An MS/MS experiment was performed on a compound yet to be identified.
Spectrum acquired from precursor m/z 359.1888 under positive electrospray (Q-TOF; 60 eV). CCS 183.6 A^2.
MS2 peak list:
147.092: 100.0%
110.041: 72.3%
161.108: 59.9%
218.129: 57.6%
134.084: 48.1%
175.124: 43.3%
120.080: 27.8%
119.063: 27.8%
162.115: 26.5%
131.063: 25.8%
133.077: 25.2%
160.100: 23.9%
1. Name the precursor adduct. [M+H]+
2. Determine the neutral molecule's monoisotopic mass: 358.1805
3. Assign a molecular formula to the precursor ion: C19H24FN4O2+
4. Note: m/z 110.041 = C6H5FN+
5. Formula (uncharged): C19H23FN4O2
6. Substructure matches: amide, pyridine, imidazole, aryl fluoride
7. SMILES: CCn1cnc2c1CCN(C(=O)Cc1ccc(F)cn1)C21CCOCC1
